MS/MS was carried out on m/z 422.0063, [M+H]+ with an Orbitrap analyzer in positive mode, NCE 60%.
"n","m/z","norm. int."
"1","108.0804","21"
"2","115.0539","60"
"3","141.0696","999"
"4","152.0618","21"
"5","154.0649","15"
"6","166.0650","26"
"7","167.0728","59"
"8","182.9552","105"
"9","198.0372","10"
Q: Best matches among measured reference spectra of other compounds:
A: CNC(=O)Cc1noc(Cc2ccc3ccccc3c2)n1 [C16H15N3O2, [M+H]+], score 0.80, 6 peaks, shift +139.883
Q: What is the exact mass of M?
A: 420.9997
Q: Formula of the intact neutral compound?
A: C19H12BrN5S
Q: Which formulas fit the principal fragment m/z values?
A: 141.0696 C11H9+
Q: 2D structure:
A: Brc1cncc(-c2nnc3sc(Cc4cccc5ccccc45)nn23)c1
Q: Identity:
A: 3-(5-bromo-3-pyridinyl)-6-(1-naphthylmethyl)[1,2,4]triazolo[3,4-b][1,3,4]thiadiazole
